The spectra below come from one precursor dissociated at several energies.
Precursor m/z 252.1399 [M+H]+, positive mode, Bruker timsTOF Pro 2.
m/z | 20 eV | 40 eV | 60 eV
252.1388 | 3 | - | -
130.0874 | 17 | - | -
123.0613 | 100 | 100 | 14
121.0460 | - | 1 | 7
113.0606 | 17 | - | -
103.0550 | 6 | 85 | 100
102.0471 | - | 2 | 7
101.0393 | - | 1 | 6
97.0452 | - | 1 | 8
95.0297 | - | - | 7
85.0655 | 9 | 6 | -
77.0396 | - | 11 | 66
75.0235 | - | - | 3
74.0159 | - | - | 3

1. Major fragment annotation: 130.0874 C6H12NO2+; 123.0613 C8H8F+; 113.0606 C6H9O2+
2. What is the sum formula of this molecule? C14H18FNO2
3. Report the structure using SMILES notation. CC(NC(=O)C1CCOCC1)c1ccc(F)cc1
